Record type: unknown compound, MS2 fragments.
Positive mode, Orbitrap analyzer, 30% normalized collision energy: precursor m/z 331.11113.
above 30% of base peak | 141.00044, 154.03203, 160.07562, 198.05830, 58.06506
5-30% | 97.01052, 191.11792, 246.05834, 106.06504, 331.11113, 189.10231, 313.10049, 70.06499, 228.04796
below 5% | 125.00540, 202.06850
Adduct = [M+H]+
Formula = C17H18N2O3S
Smiles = CN(Cc1ccsc1C(=O)O)C1CCN(c2ccccc2)C1=O
